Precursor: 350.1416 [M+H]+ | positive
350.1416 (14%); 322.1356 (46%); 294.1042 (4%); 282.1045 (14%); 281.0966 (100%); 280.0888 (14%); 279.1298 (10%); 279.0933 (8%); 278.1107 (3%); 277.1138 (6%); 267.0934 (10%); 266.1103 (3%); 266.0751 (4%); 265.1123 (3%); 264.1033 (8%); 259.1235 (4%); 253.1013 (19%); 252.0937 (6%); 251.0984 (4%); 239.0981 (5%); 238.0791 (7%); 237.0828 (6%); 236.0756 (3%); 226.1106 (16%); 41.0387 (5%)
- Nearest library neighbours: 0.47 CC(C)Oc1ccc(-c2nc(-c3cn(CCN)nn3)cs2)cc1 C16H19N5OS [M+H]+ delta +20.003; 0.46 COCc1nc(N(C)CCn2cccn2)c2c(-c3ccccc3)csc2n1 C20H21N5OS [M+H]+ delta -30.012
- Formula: C19H16FN5O
- Fragment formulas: 280.0888 C16H11FN3O+, 252.0937 C15H11FN3+, 238.0791 C14H9FN3+
- Functional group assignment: lactam, benzene ring, pyridine, aryl fluoride
- What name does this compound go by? CFMTI
- Resolved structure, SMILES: Cc1c(-c2ccc3c(c2)CN(C2CC2)C3=O)nnn1-c1cccnc1F
- MS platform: Orbitrap ID-X
- Collision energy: NCE 30
